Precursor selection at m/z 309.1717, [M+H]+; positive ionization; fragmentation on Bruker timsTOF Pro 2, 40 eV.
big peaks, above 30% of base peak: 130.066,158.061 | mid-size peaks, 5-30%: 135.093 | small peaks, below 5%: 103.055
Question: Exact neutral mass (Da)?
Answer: 308.1637
Question: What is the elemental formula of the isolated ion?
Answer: C18H21N4O+
Question: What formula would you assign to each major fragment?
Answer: 158.061 C10H8NO+, 135.093 C8H11N2+, 130.066 C9H8N+
Question: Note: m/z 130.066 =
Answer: C9H8N+
Question: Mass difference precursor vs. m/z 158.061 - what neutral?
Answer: C8H13N3
Question: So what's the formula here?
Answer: C18H20N4O
Question: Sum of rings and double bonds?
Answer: 11
Question: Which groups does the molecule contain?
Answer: amide; benzene ring; indole; pyrrolidine; pyrazole
Question: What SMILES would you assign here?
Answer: Cn1nccc1C1CCCN1C(=O)c1cccc2c1ccn2C
